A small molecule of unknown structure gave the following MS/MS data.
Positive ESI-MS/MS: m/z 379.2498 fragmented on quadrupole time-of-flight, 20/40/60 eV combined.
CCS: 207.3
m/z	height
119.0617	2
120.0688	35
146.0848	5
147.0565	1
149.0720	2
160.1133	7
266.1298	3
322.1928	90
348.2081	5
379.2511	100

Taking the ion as [M+H]+, the neutral mass is 379.2498 - 1.0073 = 378.2425 Da.
Even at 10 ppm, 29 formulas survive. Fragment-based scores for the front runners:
C15H32ClFN8 +0.7 ppm, 94%
C23H30N4O +1.5 ppm, 99%
C13H28F2N10O +2.5 ppm, 93%
C16H27FN10 +5.6 ppm, 96%
With C23H30N4O, the peak at m/z 149.0720 becomes C8H9N2O+; with C16H27FN10 it stays unassigned.
On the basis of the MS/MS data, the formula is C23H30N4O (+1.5 ppm; 11 rings and double bonds).
Fragment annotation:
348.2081 C22H26N3O+, loss of methylamine (CH5N)
322.1928 C20H24N3O+, loss of C3H7N
160.1133 C11H14N+, loss of C12H17N3O
146.0848 C9H10N2+, loss of C14H21N2O
120.0688 C7H8N2+, loss of C16H23N2O
Cleavage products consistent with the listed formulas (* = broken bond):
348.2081 *CCN(CC*)c1cc(C(=O)N2CCc3cc(C(C)(C)C)ccc32)ccn1
What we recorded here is 5-tert-butyl-1-[2-(4-methylpiperazin-1-yl)pyridine-4-carbonyl]-2,3-dihydro-1H-indole, with formula C23H30N4O and SMILES CN1CCN(c2cc(C(=O)N3CCc4cc(C(C)(C)C)ccc43)ccn2)CC1.
